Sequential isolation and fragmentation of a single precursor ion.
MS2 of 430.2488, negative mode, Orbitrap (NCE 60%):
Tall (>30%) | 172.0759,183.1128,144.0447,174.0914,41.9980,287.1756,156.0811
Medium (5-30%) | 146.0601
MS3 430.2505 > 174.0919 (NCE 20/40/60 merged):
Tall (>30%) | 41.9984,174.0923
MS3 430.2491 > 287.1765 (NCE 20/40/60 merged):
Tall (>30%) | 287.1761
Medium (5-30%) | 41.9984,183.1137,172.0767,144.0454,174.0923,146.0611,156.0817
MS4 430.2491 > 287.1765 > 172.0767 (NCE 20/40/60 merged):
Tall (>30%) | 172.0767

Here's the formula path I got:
C27H32N3O2- -(C16H20N2O)-> C11H12NO-
C27H32N3O2- -(C10H9N)-> C17H23N2O2- -(C6H13NO)-> C11H10NO-
ADDUCT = [M-H]-
FORMULA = C27H33N3O2
SMILES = CC(C)CCNC(=O)C1(C)CCc2ccccc2C(=O)N1CCc1c[nH]c2ccccc12
